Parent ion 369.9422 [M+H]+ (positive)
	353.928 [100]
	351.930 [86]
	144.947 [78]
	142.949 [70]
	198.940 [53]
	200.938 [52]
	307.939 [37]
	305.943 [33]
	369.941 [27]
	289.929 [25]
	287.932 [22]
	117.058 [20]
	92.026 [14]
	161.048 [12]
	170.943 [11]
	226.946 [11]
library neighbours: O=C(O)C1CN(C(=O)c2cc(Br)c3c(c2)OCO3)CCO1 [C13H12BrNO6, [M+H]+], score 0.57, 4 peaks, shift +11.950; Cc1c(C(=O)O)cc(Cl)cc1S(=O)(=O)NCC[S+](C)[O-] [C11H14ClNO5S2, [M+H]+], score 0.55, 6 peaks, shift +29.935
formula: C10H12BrNO5S2
smiles: CS(=O)CCNS(=O)(=O)c1cc(Br)cc(C(=O)O)c1
instrument: Bruker timsTOF Pro 2
collision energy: 20/40/60 eV combined
ccs: 172.8
